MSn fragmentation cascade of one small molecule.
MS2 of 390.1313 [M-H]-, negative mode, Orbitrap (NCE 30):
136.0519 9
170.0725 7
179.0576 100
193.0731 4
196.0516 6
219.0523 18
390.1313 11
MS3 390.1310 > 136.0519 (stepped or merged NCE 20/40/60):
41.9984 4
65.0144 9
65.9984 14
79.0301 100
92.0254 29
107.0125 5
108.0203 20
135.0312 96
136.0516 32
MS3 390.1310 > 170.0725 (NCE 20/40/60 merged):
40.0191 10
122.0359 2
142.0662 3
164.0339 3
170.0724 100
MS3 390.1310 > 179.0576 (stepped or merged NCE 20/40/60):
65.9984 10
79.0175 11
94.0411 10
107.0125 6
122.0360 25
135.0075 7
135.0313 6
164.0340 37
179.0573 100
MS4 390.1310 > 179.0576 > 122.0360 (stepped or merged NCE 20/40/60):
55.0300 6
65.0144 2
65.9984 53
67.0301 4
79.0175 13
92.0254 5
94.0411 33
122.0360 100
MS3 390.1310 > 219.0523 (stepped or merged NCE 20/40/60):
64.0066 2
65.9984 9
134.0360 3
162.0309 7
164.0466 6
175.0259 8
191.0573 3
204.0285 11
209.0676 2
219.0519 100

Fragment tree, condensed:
C19H16N7O3- -(C13H10N4O2)-> C6H6N3O-
C19H16N7O3- -(C9H8N4O3)-> C10H8N3-
C19H16N7O3- -(C12H9N3O)-> C7H7N4O2- -(C2H3NO)-> C5H4N3O-
C19H16N7O3- -(C10H9N3)-> C9H7N4O3-
Formula: C19H17N7O3
Smiles: Cn1c(=O)c2c(ncn2CC(=O)Nc2ccc(-c3ccccc3)nn2)n(C)c1=O
